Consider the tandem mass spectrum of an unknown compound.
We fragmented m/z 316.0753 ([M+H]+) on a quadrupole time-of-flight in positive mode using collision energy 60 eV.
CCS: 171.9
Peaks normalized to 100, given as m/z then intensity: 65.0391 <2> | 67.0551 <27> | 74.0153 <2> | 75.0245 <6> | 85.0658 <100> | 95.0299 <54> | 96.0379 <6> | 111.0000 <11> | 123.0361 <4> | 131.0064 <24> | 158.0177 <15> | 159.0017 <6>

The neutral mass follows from [M+H]+ as 316.0753 - 1.0073 = 315.0680 Da.
Elemental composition C14H15ClFNO4 (+2.1 ppm, RDBE 7), picked from 64 formulas within 10 ppm.
Fragments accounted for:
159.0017 C7H5ClFO+, loss of C7H11NO3
158.0177 C7H6ClFN+, loss of C7H10O4
131.0064 C6H5ClF+, loss of C8H11NO4
111.0000 C6H4Cl+, loss of C8H12FNO4
95.0299 C6H4F+, loss of C8H12ClNO4
85.0658 C5H9O+, loss of C9H7ClFNO3
67.0551 C5H7+, loss of C9H9ClFNO4
Bond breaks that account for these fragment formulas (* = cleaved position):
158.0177 *NC(*)c1ccc(Cl)c(F)c1
131.0064 *c1ccc(Cl)c(F)c1
111.0000 *c1ccc(Cl)c(*)c1
95.0299 *c1ccc(*)c(F)c1
Assigned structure O1CCCCC1C(=O)NC(C(=O)O)c1ccc(Cl)c(F)c1; molecular formula C14H15ClFNO4.
